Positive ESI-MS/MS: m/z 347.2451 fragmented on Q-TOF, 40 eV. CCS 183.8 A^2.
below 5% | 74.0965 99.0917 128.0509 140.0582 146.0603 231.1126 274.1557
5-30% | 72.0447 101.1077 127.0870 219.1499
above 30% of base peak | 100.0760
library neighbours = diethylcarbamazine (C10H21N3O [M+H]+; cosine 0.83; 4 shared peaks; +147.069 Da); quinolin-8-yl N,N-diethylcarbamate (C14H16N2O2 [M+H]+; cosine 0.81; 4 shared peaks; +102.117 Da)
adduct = [M+H]+
neutral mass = 346.2369
candidate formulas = C17H35N2O3P (-2.0 ppm), C19H30N4O2 (+2.7 ppm), C19H38OS2 (+4.1 ppm), C14H30F4N4O (+6.5 ppm), C14H28F2N8 (-7.7 ppm); 16 CHNOPSFCl formulas within 10 ppm
formula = C19H30N4O2
fragments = 219.1499 C13H19N2O+; 101.1077 C5H13N2+; 100.0760 C5H10NO+
smiles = CC(C)N(C)C(=O)NC(Cc1ccccc1)C(=O)N1CCN(C)CC1
